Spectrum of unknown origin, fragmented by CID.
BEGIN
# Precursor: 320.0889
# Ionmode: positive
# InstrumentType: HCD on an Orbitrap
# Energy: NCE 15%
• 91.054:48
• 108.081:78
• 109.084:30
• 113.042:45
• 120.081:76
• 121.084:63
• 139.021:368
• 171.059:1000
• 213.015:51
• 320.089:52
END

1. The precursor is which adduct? [M+H]+
2. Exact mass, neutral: 319.0813
3. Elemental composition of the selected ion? C15H18N3OS2+
4. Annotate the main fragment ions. 213.015 C8H9N2OS2+, 171.059 C7H11N2OS+, 139.021 C7H7OS+, 113.042 C6H9S+, 108.081 C7H10N+, 91.054 C7H7+
5. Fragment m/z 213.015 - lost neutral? C7H9N
6. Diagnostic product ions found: 91.054 = benzyl/tropylium
7. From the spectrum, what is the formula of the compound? C15H17N3OS2
8. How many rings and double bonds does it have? 9
9. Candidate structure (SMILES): CCc1cc(C(=O)NNC(=S)NCc2ccccc2)cs1
